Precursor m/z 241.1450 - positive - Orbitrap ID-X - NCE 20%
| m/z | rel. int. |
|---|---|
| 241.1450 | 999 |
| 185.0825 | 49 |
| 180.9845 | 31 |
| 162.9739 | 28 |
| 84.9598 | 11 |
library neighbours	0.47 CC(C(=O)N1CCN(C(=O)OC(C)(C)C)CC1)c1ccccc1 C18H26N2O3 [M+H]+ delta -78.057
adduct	[M+H]+
formula	C14H16N4
precursor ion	C14H17N4+
fragments	185.0825 C10H9N4+
neutral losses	C4H8 (butene) to 185.0825
class	Organoheterocyclic compounds > Quinolines and derivatives > Imidazoquinolines
smiles	CC(C)Cn1cnc2c(N)nc3ccccc3c21
name	Imiquimod
